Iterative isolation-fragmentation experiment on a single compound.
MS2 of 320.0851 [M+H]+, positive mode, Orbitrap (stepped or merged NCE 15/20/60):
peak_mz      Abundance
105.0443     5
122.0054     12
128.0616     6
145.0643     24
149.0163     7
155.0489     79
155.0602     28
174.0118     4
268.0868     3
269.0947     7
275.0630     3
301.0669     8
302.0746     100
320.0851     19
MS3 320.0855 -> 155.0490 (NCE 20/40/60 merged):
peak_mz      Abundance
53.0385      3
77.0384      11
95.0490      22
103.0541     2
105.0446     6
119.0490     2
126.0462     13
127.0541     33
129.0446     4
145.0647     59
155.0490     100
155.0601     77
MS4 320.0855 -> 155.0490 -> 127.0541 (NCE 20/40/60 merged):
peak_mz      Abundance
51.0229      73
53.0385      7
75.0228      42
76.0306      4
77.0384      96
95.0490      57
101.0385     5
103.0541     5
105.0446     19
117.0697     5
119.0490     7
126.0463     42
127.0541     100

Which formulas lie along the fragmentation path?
C18H14N3OS+ -(C7H7N3S)-> C11H7O+ -(CO)-> C10H7+
FORMULA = C18H13N3OS
NAME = N-(5-methyl-2,1,3-benzothiadiazol-4-yl)naphthalene-1-carboxamide
SMILES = c1cc(C(=O)Nc2c(C)ccc3nsnc23)c2ccccc2c1
